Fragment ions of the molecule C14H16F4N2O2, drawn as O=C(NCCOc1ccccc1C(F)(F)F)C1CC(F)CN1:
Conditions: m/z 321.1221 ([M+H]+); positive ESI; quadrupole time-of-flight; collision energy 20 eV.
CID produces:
88.0560[40.8]
159.0934[4.7]
166.0671[67.4]
206.0797[42.5]
261.1042[31.2]
281.1103[56.1]
321.1225[100.0]
